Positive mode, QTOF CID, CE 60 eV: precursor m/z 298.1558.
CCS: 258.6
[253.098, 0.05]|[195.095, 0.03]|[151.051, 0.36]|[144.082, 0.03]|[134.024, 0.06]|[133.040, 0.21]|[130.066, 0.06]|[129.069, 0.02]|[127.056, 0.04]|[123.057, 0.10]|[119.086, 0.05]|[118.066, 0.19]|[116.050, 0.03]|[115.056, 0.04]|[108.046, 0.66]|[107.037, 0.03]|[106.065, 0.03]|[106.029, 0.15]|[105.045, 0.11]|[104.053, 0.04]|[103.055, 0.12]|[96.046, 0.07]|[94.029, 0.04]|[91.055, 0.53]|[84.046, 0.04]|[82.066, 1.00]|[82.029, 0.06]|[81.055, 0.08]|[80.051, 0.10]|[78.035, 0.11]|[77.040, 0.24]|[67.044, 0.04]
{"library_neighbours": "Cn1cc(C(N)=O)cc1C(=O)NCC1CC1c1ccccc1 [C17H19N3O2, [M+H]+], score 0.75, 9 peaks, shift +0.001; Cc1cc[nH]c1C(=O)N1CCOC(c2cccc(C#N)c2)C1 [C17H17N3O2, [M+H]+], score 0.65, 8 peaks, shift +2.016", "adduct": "[M+H]+", "candidate_formulas": "C9H21ClFN7O (+1.7 ppm), C17H19N3O2 (+2.7 ppm), C9H23N5O4S (+4.9 ppm), C9H24ClN7S (-5.8 ppm), C12H25FNO4P (-6.7 ppm); 21 CHNOPSFCl formulas within 10 ppm", "formula": "C17H19N3O2", "diagnostic_ions": "91.055 = benzyl/tropylium, 77.040 = phenyl", "smiles": "Cn1cc(C(N)=O)cc1C(=O)Nc1ccc(C2CCC2)cc1", "name": "N2-(4-cyclobutylphenyl)-1-methyl-1H-pyrrole-2,4-dicarboxamide"}
